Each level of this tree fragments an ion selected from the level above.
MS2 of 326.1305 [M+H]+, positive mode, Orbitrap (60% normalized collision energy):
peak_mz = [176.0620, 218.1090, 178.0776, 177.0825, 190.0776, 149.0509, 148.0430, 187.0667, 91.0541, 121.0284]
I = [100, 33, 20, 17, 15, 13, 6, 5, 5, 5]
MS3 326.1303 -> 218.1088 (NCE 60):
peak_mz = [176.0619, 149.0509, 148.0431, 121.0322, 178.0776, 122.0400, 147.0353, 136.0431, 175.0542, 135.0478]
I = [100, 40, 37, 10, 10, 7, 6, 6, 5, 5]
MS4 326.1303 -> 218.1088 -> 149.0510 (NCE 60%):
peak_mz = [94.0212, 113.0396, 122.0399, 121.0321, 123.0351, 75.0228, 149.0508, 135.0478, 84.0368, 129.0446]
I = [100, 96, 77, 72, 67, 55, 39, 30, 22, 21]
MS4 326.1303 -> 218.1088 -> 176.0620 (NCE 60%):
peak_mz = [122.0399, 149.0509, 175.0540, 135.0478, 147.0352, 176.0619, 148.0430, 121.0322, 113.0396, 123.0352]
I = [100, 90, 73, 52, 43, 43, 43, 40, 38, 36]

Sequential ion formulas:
C18H17FN3O2+ -(C6H4O2)-> C12H13FN3+ -(C4H7N)-> C8H6FN2+
C18H17FN3O2+ -(C6H4O2)-> C12H13FN3+ -(C3H6)-> C9H7FN3+
Molecular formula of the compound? C18H16FN3O2. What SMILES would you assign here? CN(CC1COc2ccccc2O1)c1ncnc2ccc(F)cc12.
